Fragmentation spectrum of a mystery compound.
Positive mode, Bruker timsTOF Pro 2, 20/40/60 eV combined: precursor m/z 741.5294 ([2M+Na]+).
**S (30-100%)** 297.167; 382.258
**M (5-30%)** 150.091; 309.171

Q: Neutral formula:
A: C20H33N5O
Q: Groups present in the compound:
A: alcohol, tertiary amine, piperidine, pyrrolidine, pyrimidine
Q: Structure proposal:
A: CN(CC(O)CN1CCC(c2nccc(N3CCCC3)n2)CC1)C1CC1
